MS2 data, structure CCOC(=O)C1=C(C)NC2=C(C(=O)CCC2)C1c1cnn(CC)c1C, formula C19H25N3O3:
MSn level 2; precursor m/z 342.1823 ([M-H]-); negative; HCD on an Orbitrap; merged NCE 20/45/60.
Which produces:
- above 30% of base peak: 342.1821, 232.0977
- 5-30%: 159.0682, 203.0583, 81.0452, 160.0761, 109.0766, 158.0604
